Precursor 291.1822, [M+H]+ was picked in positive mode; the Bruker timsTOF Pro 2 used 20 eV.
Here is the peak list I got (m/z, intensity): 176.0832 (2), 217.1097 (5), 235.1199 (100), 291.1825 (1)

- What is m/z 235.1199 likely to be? C11H15N4O2+
- What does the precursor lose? C4H8 (butene) to 235.1199
- Identify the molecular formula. C15H22N4O2
- Enter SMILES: CN(C(=O)c1cc(N2CCNC(=O)C2)ccn1)C(C)(C)C
